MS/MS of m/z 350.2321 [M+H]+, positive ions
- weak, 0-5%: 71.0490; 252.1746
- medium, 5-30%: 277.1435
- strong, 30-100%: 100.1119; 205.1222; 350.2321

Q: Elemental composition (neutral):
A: C20H31NO4
Q: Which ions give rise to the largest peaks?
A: 277.1435 C16H21O4+; 205.1222 C13H17O2+; 100.1119 C6H14N+
Q: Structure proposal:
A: CCN(CC)CCOC(=O)C1(c2ccc(OC)c(OC)c2)CCCC1
Q: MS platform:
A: Orbitrap ID-X
Q: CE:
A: 20% (normalized)
